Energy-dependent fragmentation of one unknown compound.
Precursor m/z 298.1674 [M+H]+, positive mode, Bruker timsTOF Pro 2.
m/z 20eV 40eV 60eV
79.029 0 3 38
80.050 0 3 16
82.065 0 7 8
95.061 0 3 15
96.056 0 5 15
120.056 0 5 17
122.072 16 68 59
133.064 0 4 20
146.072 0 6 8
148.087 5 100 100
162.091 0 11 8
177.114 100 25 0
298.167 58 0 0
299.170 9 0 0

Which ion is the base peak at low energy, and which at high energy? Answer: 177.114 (C9H13N4+) and 148.087 (C8H10N3+), respectively.
MolecularFormula: C16H19N5O. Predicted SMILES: C(=O)(CN1CCN(c2ncccn2)CC1)Nc1ccccc1.
